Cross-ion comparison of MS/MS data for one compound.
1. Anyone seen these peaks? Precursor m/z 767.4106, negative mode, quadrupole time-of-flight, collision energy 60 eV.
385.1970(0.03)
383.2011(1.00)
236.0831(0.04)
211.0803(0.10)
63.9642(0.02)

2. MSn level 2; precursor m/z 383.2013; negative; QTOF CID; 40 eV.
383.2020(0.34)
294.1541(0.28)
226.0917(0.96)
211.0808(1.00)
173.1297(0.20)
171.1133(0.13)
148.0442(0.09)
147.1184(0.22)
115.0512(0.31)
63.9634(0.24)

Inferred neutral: 384.2089 from 767.4106 as [2M-H]-, 384.2086 from 383.2013 as [M-H]-
1. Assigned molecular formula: C19H32N2O4S
2. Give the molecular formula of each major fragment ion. from the [M-H]- precursor, 294.1541 C16H24NO2S-; 226.0917 C11H16NO2S-; 211.0808 C11H15O2S-; 115.0512 C4H7N2O2-; 63.9634 O2S-
3. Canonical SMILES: Cc1c(C)c(C)c(S(=O)(=O)NC(CC(C)C)C(=O)NCCO)c(C)c1C
